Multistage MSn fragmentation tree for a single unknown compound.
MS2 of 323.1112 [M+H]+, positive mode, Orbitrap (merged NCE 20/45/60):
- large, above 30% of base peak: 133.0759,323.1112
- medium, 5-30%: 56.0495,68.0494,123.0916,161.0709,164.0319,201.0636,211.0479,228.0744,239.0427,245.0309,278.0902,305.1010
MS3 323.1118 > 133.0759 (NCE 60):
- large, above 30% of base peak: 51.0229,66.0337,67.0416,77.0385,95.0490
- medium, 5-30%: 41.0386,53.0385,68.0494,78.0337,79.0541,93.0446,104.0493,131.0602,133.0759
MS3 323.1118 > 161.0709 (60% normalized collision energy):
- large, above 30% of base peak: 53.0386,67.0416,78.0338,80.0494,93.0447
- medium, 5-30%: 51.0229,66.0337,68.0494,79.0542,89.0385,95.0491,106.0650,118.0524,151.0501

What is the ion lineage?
C15H14F3N4O+ -(C7H5F3N2O)-> C8H9N2+
C15H14F3N4O+ -(C6H5F3N2)-> C9H9N2O+
formula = C15H13F3N4O
smiles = O=c1[nH]c(C2CC2)nc2c1CN(c1ccc(C(F)(F)F)cn1)C2
